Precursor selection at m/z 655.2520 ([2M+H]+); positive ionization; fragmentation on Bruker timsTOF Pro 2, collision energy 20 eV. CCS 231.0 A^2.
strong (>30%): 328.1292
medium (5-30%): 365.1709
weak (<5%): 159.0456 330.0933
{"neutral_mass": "327.1219", "formula": "C17H17N3O4", "groups": "amide; benzene ring; furan; pyrazole", "smiles": "Cc1oc2ccccc2c1C(=O)NC1COCC1Oc1cn[nH]c1"}
